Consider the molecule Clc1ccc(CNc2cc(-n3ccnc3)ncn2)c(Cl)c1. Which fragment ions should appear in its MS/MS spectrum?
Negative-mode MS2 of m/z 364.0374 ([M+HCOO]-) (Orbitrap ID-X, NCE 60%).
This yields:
msms <- data.frame(MZ = c(44.9976, 67.0295, 158.0464),
  int = c(100, 59, 31))
